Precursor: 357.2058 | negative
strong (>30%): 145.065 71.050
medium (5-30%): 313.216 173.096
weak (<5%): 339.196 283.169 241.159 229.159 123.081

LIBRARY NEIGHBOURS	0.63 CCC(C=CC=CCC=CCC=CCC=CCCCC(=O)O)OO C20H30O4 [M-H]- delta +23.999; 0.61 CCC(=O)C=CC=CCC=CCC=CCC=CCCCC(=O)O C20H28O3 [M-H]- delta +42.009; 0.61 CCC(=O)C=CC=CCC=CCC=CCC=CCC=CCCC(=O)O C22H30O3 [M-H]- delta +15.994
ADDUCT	[M-H]-
FORMULA	C22H30O4
RDBE	8
CLASS	Lipids and lipid-like molecules > Steroids and steroid derivatives > Androstane steroids
GROUPS	carboxylic acid, ketone, alcohol, steroid-type tetracycle
SMILES	CC12CCC(=O)C=C1C=CC1C2CCC2(C)C1CCC2(O)CCC(=O)O
NAME	Canrenoic acid
INSTRUMENT	Orbitrap ID-X
COLLISION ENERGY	60% (normalized)
